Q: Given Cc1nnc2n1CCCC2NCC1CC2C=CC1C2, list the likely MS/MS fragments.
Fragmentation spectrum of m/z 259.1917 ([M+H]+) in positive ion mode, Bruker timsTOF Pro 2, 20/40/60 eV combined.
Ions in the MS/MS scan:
68.0503 6
77.0394 7
78.0346 3
79.0551 15
91.0547 4
95.0608 11
107.0860 2
110.0968 66
136.0874 100
153.1136 2
176.1438 66
193.1453 9
259.1920 67
CCS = 166.0
